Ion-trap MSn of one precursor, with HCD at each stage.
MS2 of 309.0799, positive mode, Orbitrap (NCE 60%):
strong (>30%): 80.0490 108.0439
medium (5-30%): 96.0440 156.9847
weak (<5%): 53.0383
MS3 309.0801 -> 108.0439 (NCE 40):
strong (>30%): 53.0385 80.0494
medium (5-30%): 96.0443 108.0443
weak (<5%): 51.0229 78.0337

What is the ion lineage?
C15H15ClFN2O2+ -(C9H9ClFNO)-> C6H6NO+
1. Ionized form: [M+H]+
2. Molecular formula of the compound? C15H14ClFN2O2
3. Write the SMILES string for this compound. N(Cc1cccnc1OCC)C(=O)c1cc(F)ccc1Cl
4. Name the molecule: 2-CHLORO-N-[(2-ETHOXYPYRIDIN-3-YL)METHYL]-5-FLUOROBENZAMIDE
